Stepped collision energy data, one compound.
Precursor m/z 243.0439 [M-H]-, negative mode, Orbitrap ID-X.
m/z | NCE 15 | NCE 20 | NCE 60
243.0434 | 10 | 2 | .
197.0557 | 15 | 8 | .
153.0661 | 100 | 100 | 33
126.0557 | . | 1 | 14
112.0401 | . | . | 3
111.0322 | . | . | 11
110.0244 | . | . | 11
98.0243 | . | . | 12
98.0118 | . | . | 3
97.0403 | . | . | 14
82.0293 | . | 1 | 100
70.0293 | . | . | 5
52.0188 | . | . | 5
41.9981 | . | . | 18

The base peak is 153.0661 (C7H9N2O2-) when the collision energy is low and 82.0293 (C4H4NO-) when it is high.
FRAGMENTS: 197.0557 C8H9N2O4-, 153.0661 C7H9N2O2-, 126.0557 C6H8NO2-, 111.0322 C5H5NO2-, 110.0244 C5H4NO2-, 98.0243 C4H4NO2-, 97.0403 C4H5N2O-, 82.0293 C4H4NO-
FORMULA: C9H12N2O4S
SMILES: O=C1CCC(C(=O)N2CSCC2C(=O)O)N1
NAME: Pidotimod
